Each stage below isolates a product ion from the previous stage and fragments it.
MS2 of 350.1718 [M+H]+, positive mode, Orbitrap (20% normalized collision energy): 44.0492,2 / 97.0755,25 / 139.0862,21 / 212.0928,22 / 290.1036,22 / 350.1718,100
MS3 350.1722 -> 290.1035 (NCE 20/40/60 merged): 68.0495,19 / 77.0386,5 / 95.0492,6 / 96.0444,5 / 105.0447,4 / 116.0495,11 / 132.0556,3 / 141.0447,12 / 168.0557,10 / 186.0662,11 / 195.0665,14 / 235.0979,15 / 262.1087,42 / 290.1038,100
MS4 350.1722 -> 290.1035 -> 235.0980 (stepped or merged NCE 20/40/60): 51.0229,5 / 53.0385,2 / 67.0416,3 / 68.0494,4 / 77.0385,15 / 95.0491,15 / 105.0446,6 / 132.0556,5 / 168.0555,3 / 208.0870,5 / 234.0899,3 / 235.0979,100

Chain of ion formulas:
C18H20N7O+ -(C2H8N2)-> C16H12N5O+ -(C2HNO)-> C14H11N4+
1. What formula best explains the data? C18H19N7O
2. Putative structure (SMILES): O=C1CC2(CN(c3ncnc4c3cnn4-c3ccccc3)C2)NCCN1
